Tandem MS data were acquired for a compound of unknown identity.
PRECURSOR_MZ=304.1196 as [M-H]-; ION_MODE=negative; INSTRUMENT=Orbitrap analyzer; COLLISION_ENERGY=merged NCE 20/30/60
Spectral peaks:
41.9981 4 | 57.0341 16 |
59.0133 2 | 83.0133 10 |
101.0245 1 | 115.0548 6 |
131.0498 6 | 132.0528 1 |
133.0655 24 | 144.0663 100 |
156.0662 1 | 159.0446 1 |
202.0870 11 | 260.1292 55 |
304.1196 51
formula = C16H19NO5
smiles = O=C(O)CC1COCCN1C(=O)C1OCCc2ccccc21
